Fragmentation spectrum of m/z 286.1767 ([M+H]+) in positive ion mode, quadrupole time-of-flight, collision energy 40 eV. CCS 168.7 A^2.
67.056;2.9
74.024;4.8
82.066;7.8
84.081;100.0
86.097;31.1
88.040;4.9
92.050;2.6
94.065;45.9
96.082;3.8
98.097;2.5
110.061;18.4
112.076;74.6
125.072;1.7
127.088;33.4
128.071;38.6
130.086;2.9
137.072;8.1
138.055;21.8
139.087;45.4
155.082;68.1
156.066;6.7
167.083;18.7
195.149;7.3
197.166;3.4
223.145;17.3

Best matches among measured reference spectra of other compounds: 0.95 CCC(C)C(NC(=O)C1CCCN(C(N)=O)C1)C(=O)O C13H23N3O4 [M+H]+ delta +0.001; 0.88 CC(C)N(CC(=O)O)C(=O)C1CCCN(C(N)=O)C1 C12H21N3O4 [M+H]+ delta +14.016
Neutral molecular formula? C13H23N3O4
Which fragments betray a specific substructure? 86.097 = leucine/isoleucine immonium, 84.081 = tetrahydropyridinium (piperidine type)
Write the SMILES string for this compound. CC(C)CC(NC(=O)C1CCCN(C(N)=O)C1)C(=O)O
